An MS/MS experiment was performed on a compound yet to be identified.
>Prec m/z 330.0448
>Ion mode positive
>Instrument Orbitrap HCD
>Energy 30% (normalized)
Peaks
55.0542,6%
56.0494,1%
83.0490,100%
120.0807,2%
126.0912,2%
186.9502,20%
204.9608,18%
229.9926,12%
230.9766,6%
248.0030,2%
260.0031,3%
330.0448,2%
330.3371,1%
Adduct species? [M+H]+. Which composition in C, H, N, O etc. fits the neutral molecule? C12H16BrN3O3. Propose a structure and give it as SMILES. n1c(C(=O)N2CCOC3(CCOC3)C2)c(Br)cn1C.
